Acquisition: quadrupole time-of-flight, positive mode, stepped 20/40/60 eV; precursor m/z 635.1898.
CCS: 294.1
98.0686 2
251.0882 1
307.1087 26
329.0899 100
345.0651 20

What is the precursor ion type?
[2M+Na]+
State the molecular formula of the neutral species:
C18H14N2O3
Formula, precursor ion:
C36H28N4NaO6+
Assign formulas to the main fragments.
329.0899 C18H14N2NaO3+
